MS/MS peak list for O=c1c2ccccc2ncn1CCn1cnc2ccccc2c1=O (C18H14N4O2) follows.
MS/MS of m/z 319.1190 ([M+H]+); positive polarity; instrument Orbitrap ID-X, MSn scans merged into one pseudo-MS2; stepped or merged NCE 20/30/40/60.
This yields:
51.023|11
75.023|17
76.018|6
77.038|2 [C6H5+]
92.049|2
102.034|10
120.044|11
129.045|47 [C8H5N2+]
130.029|17 [C8H4NO+]
130.040|29
173.071|100 [C10H9N2O+]
319.121|2
